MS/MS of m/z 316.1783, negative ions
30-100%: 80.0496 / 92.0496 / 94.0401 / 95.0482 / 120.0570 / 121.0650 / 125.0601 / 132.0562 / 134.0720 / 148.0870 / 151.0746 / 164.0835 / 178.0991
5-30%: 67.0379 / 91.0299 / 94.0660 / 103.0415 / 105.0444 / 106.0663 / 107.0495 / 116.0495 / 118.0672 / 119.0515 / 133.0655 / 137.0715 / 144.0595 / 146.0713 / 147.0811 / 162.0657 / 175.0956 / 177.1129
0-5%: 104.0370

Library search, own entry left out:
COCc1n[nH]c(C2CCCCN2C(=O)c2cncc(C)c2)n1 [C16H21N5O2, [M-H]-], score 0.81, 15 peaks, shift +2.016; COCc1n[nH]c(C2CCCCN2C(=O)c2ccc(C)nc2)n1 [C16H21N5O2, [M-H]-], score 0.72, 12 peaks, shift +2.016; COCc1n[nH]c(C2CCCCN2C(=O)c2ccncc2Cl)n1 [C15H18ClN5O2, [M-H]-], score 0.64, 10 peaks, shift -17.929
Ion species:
[M-H]-
Which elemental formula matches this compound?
C16H23N5O2
Determine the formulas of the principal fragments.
178.0991 C9H12N3O-, 164.0835 C8H10N3O-, 148.0870 C8H10N3-, 132.0562 C7H6N3-, 120.0570 C6H6N3-, 94.0401 C4H4N3-, 92.0496 C6H6N-, 80.0496 C5H6N-
Which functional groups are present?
amide, methoxy, piperidine
SMILES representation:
COCc1n[nH]c(C2CCCCN2C(=O)c2ccc(C)n2C)n1
Instrument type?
Bruker timsTOF Pro 2
Energy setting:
60 eV
Collision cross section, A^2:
178.6
